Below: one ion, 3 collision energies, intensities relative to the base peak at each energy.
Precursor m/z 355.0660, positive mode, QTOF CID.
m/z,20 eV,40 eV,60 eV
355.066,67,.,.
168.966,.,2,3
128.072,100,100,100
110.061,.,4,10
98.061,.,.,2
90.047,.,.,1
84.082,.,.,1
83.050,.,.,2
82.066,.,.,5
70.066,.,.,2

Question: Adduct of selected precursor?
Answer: [M+H]+
Question: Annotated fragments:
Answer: 128.072 C6H10NO2+
Question: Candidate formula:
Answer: C15H19BrN2O3
Question: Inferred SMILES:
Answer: CN(Cc1ccccc1Br)C(=O)CN1CCC(C(=O)O)C1
